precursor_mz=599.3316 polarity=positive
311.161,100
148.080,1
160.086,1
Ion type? [2M+Na]+
Give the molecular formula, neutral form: C14H20N6O
Annotation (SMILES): CC1CC1c1cc(NC(=O)Nc2ccn(C(C)C)n2)[nH]n1
Instrument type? Bruker timsTOF Pro 2
Collision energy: 20 eV
Collision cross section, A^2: 266.7
